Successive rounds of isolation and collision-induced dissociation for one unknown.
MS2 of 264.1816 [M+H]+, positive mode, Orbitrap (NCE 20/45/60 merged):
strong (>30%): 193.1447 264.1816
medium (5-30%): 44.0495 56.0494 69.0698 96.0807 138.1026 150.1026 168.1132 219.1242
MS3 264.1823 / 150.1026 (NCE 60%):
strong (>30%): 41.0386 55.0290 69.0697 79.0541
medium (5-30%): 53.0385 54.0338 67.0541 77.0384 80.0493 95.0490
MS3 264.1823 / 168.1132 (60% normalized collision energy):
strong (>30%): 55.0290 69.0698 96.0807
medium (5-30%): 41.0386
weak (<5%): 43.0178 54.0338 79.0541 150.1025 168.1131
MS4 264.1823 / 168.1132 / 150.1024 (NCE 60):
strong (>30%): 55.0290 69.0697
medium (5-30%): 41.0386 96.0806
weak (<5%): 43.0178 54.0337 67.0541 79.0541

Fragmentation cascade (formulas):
C13H22N5O+, minus C5H10N2O gives C8H12N3+
FORMULA: C13H21N5O
SMILES: C(=O)(NCC)N1CCn2c(nnc2C2CCCC2)C1
